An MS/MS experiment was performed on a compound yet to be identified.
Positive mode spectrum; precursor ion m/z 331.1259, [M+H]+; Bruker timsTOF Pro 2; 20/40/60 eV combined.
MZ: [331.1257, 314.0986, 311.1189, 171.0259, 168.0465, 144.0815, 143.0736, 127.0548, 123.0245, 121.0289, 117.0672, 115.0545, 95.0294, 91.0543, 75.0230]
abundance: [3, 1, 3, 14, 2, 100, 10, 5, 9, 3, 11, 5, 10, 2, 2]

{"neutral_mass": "330.1180", "precursor_ion": "C18H17F2N2O2+", "fragments": "171.0259 C8H5F2O2+; 127.0548 C7H8FO+; 123.0245 C7H4FO+; 115.0545 C9H7+; 95.0294 C6H4F+", "formula": "C18H16F2N2O2", "rdbe": "11", "groups": "amide; benzene ring; indole", "smiles": "O=C(NCCc1c[nH]c2ccccc12)c1ccccc1OC(F)F"}
